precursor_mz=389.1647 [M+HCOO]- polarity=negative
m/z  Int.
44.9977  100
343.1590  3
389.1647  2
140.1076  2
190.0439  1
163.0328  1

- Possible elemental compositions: C14H29FO6S (-1.1 ppm), C18H24N4OS (-1.7 ppm), C12H23F3N4O4 (-1.9 ppm), C13H24F4N4S (+2.1 ppm), C20H25ClN2O (+2.8 ppm); 24 CHNOPSFCl formulas within 5 ppm
- Give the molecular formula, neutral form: C18H24N4OS
- Predicted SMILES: CC(C)(C)NC(=O)C1CCN(c2ncnc3sc4c(c23)CCC4)C1
- Instrument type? Orbitrap ID-X
- Energy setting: merged NCE 15/20/60
